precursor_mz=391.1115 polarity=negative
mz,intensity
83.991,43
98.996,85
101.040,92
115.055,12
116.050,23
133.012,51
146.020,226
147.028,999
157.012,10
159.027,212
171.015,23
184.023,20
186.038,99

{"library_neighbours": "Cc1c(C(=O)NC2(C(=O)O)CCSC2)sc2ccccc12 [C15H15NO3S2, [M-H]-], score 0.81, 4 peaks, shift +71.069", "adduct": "[M-H]-", "formula": "C22H20N2O3S", "fragments": "159.027 C10H7S-; 147.028 C9H7S-; 146.020 C9H6S-", "smiles": "COC(=O)C(Cc1c[nH]c2ccccc12)NC(=O)c1sc2ccccc2c1C", "instrument": "Bruker timsTOF Pro 2", "collision_energy": "60 eV", "ccs": "192.8"}
